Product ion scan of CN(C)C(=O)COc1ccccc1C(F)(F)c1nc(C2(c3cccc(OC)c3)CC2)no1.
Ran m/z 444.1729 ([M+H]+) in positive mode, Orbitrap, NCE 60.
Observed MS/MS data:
strong (>30%): 166.0663 58.0650 [C3H8N+] 72.0442 [C3H6NO+]
medium (5-30%): 91.0540 [C7H7+] 86.0598 [C4H8NO+] 150.0713 148.0755 [C9H10NO+] 44.0494 [C2H6N+] 115.0541 [C9H7+] 116.0494 [C8H6N+] 288.0900 260.0948
